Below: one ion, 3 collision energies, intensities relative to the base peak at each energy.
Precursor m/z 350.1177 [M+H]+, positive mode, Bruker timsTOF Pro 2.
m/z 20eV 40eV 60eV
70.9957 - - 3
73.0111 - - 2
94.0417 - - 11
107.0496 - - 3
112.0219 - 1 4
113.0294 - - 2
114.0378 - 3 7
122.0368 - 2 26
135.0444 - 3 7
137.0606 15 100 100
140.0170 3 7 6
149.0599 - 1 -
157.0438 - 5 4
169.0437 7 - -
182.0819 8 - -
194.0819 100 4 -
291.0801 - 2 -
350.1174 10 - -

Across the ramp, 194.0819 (C10H12NO3+) is the base peak at the low end and 137.0606 (C8H9O2+) at the high end.
{"fragments": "194.0819 C10H12NO3+, 137.0606 C8H9O2+", "formula": "C16H19N3O4S", "smiles": "COc1cc(CNC(=O)c2sc(C)nc2C)ccc1OCC(N)=O"}
